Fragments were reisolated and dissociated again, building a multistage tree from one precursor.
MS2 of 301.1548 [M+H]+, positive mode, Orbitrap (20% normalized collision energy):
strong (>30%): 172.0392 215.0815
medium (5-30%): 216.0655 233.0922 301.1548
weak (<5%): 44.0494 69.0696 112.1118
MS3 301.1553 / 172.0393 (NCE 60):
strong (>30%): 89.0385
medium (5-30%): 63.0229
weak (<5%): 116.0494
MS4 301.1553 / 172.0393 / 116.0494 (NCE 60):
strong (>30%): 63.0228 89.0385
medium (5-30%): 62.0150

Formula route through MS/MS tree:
C17H21N2O3+, minus C7H15NO gives C10H6NO2+, minus C2O2 gives C8H6N+
- Molecular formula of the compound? C17H20N2O3
- SMILES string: CCC1(C)COCCN1C(=O)c1ccc(-c2cnco2)cc1
